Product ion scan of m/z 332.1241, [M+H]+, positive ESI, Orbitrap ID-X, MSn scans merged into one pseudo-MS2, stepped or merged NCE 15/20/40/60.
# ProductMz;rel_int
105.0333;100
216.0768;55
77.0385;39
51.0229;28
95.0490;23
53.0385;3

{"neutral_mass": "331.1168", "candidate_formulas": "C16H17N3O5 (0.0 ppm), C17H21N3S2 (-2.6 ppm), C9H14F5N7O (-3.6 ppm); 28 CHNOPSFCl formulas within 5 ppm", "formula": "C16H17N3O5", "groups": "amide; alcohol; benzene ring; pyrimidine", "smiles": "O=C(Nc1ccn(C2CC(O)C(CO)O2)c(=O)n1)c1ccccc1", "name": "N4-Benzoyl-2'-deoxycytidine"}
